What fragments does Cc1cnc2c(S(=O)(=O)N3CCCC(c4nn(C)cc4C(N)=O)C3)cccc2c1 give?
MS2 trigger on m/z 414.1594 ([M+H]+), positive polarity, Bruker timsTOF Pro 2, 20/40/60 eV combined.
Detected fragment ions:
414.161:100 C20H24N5O3S+
397.133:21 C20H21N4O3S+
206.028:13 C10H8NO2S+
193.109:8 C9H13N4O+
191.106:72
190.099:15 C10H12N3O+
176.083:19 C9H10N3O+
172.088:4 C10H10N3+
148.088:9 C8H10N3+
147.091:5 C9H11N2+
142.066:41 C10H8N+
134.076:7
133.077:5 C8H9N2+
124.063:6
115.055:17
68.050:10 C4H6N+
CCS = 191.8
